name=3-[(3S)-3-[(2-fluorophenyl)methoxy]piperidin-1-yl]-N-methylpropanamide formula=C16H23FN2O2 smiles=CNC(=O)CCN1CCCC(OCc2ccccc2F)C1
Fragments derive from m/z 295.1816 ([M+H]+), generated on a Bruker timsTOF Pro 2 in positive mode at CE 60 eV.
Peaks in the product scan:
109.045 100 C7H6F+
98.097 4 C6H12N+
96.081 6 C6H10N+
83.029 10
70.065 3 C4H8N+
